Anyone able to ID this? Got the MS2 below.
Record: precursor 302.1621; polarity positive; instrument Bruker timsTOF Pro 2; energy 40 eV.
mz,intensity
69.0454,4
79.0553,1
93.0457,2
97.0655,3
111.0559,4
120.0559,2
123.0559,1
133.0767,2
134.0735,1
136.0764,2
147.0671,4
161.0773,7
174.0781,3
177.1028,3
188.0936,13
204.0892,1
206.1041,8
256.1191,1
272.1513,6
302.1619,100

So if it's [M+H]+, the molecule itself is 302.1621 - 1.0073 = 301.1548 Da.
Against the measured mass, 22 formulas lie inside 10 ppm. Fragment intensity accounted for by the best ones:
C13H24N3O3P -2.3 ppm, 90%
C14H24ClN3O2 -2.9 ppm, 80%
C15H19N5O2 +3.2 ppm, 90%
Fragment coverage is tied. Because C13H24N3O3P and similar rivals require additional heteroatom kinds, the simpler C15H19N5O2 is chosen (+3.2 ppm; RDBE 9).
Can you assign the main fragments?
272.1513 C14H18N5O+, loss of formaldehyde (CH2O)
206.1041 C9H12N5O+, loss of C6H8O
188.0936 C9H10N5+, loss of C6H10O2
147.0671 C7H7N4+, loss of C8H13NO2
69.0454 C3H5N2+, loss of C12H15N3O2
Interpreted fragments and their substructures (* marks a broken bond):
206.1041 *OCCN(*)c1cc(-n2ccnc2)ncn1
147.0671 *c1cc(-n2ccnc2)ncn1
69.0454 *n1ccnc1
Confirmed: O1CCN(c2cc(-n3ccnc3)ncn2)CC12CCOCC2 (C15H19N5O2).
